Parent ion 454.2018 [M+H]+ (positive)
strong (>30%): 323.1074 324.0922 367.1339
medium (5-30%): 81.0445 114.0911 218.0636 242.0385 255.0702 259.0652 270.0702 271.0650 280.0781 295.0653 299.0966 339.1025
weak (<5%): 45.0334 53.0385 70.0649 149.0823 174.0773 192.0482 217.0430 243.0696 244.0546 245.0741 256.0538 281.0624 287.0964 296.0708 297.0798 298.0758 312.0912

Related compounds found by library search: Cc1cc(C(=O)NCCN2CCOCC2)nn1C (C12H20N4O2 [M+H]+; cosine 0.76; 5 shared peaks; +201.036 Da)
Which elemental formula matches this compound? C22H27N7O2S
Structural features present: lactam; tertiary amine; morpholine; thiophene; pyrazole; pyrimidine
Structural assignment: Cn1nccc1Nc1nccc(-c2cc3c(s2)C(C)(C)N(CCN2CCOCC2)C3=O)n1
Instrument: Orbitrap ID-X
Which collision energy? NCE 60
